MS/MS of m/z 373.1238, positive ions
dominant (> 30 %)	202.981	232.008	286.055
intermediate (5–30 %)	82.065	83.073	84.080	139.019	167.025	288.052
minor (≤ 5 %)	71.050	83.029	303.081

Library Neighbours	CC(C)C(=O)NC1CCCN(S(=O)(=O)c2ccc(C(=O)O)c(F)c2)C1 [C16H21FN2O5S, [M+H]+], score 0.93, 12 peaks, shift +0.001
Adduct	[M+H]+
Formula	C16H21FN2O5S
Precursor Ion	C16H22FN2O5S+
Name	3-fluoro-5-{[3-(2-methylpropanamido)piperidin-1-yl]sulfonyl}benzoic acid
Smiles	CC(C)C(=O)NC1CCCN(S(=O)(=O)c2cc(F)cc(C(=O)O)c2)C1
Instrument	Bruker timsTOF Pro 2
Collision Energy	40 eV
Ccs	186.3
